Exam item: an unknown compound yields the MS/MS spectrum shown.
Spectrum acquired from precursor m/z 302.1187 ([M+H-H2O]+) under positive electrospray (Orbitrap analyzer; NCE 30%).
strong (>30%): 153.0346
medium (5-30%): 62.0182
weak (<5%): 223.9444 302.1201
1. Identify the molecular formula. C17H18FNO4
2. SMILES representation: COc1ccc(C(=O)NCC2(O)CCCc3occc32)cc1F
